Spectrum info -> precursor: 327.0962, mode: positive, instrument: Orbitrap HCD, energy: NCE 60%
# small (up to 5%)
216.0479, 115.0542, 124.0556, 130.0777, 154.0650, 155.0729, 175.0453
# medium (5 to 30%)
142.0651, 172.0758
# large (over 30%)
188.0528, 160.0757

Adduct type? [M+H]+
Parent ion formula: C18H16FN2OS+
What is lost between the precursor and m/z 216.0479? C6H6FN
Which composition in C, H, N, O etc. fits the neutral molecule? C18H15FN2OS
List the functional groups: amide; thioether; benzene ring; pyridine; aryl fluoride
Structure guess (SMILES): Cc1cc(SCC(=O)Nc2ccccc2F)nc2ccccc12
